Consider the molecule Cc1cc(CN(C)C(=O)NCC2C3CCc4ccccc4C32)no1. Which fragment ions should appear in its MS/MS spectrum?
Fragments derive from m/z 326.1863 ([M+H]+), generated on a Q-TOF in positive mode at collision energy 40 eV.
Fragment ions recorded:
M/Z: 204.113 148.099 175.087 326.182 151.049 192.117 205.135
RA: 100.0 45.2 41.4 36.2 14.4 9.9 9.6
ion: [C11H14N3O+] [C9H12N2+] - - [C7H7N2O2+] - -
Collision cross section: 185.5
